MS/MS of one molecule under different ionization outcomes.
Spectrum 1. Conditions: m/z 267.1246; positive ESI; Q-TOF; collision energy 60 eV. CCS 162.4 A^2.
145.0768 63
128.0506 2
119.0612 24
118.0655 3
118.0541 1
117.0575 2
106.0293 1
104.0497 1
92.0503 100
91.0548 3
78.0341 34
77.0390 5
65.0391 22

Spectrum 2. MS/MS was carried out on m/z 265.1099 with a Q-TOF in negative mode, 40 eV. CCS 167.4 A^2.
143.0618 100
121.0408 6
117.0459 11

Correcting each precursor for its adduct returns 266.1173 from 267.1246 as [M+H]+, 266.1172 from 265.1099 as [M-H]-.
formula	C15H14N4O
fragments	from the [M-H]- precursor, 143.0618 C9H7N2-, 121.0408 C6H5N2O-, 117.0459 C7H5N2-
smiles	n1c(C(C)NC(=O)c2ccccn2)[nH]c2ccccc12
name	N-[(1S)-1-(1H-1,3-benzodiazol-2-yl)ethyl]pyridine-2-carboxamide
